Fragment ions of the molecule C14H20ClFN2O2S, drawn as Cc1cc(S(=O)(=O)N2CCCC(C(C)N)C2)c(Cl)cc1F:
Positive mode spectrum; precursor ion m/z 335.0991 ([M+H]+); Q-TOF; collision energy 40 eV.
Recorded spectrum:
96.081 (3, C6H10N+), 107.030 (2, C7H4F+), 110.097 (7, C7H12N+), 131.007 (3, C6H5ClF+), 143.007 (47, C7H5ClF+), 159.002 (36), 171.013 (28), 190.974 (4, C7H5ClFOS+), 206.969 (100, C7H5ClFO2S+), 250.011 (12, C9H10ClFNO2S+), 318.073 (4, C14H18ClFNO2S+)
CCS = 173.0
